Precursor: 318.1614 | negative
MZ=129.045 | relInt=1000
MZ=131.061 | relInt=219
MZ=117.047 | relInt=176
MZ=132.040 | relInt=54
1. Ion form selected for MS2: [M-H]-
2. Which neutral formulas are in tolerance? C12H23ClFN7 (-0.2 ppm), C20H21N3O (+0.7 ppm), C9H23F2N5O5 (+6.1 ppm), C17H25N3OS (-9.9 ppm); 23 CHNOPSFCl formulas within 10 ppm
3. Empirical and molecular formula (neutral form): C20H21N3O
4. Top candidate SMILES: CC1(NC(=O)Cc2c[nH]c3ncccc23)CCCc2ccccc21
5. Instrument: Bruker timsTOF Pro 2
6. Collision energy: 60 eV
7. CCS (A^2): 177.8
